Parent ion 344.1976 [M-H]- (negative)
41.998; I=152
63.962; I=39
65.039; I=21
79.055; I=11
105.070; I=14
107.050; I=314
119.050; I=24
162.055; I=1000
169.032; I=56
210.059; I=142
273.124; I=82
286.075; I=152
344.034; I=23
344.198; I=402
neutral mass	345.2052
formula	C19H27N3O3
precursor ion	C19H26N3O3-
fragments	273.124 C15H17N2O3-; 162.055 C9H8NO2-; 107.050 C7H7O-; 41.998 CNO-
diagnostic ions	41.998 = cyanate
smiles	O=C(NCCc1cccc(O)c1)N1CCC(C(=O)N2CCCC2)CC1
instrument	Orbitrap ID-X
collision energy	stepped or merged NCE 20/30/60
